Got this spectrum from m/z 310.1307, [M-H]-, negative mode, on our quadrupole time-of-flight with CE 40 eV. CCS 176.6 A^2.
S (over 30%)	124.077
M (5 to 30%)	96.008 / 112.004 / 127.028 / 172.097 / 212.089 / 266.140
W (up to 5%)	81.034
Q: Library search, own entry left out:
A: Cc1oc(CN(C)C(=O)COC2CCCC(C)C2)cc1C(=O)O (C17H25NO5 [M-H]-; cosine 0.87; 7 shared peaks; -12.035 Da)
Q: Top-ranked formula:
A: C15H21NO6
Q: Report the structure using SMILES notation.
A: Cc1oc(CN(C)C(=O)COCC2CCCO2)cc1C(=O)O
